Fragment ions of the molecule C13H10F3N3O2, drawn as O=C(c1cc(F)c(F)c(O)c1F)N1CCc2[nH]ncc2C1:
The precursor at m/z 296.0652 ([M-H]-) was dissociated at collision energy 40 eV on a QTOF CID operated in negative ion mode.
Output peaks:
147.0058	100	C6H2F3O-
126.9996	98	C6HF2O-
145.9985	97	C6HF3O-
202.0117	55	C8H3F3NO2-
182.0058	29	C8H2F2NO2-
93.0449	25	C5H5N2-
296.0642	24	C13H9F3N3O2-
138.9995	14	C7HF2O-
99.0042	14	C5HF2-
205.0458	13
160.0141	9
253.0598	8
218.0292	7
172.0008	7	C7HF3NO-
159.0051	6
233.0533	6
190.0115	6
154.0113	6	C7H2F2NO-
196.0217	6	C9H4F2NO2-
118.0029	5
